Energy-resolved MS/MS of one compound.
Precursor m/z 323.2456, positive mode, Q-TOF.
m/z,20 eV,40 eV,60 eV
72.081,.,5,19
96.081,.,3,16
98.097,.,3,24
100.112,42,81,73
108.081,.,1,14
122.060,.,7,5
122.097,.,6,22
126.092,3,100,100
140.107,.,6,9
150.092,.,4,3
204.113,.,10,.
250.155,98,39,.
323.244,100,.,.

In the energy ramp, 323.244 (C17H31N4O2+) starts as the base peak and 126.092 (C7H12NO+) ends as it.
1. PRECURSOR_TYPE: [M+H]+
2. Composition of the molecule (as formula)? C17H30N4O2
3. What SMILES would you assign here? C1CC1c1noc(CC2(O)CCCN(CCN(CC)CC)C2)n1
4. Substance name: 3-[(3-cyclopropyl-1,2,4-oxadiazol-5-yl)methyl]-1-[2-(diethylamino)ethyl]piperidin-3-ol
